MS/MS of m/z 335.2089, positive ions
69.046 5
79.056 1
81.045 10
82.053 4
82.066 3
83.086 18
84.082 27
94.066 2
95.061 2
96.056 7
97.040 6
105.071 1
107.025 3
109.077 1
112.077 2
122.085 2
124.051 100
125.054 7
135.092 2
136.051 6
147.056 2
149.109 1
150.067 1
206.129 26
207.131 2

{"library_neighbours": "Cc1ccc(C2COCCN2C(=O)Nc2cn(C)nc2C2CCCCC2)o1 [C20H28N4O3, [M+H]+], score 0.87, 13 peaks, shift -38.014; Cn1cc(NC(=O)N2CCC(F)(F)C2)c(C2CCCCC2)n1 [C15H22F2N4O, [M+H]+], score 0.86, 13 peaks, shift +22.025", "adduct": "[M+H]+", "formula": "C17H26N4O3", "rdbe": "7", "groups": "carboxylic acid, urea, pyrrolidine, pyrazole", "smiles": "Cn1cc(NC(=O)N2CCC(C)(C(=O)O)C2)c(C2CCCCC2)n1", "instrument": "Bruker timsTOF Pro 2", "collision_energy": "60 eV", "ccs": "188.4"}
